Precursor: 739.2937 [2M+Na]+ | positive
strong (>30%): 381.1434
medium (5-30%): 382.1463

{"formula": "C19H22N2O5", "instrument": "Bruker timsTOF Pro 2", "collision_energy": "20 eV", "ccs": "263.9"}
